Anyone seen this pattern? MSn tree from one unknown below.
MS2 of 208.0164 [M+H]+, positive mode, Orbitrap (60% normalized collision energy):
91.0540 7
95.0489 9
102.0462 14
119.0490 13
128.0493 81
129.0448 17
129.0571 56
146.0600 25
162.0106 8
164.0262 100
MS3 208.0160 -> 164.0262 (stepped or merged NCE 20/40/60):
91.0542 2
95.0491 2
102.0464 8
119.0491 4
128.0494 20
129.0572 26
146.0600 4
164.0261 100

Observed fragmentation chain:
C10H7ClNO2+ -(CO2)-> C9H7ClN+
Molecular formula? C10H6ClNO2
Can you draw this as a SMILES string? O=C(O)c1ccc2ncccc2c1Cl
Library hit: 5-Chloroquinoline-6-carboxylic acid
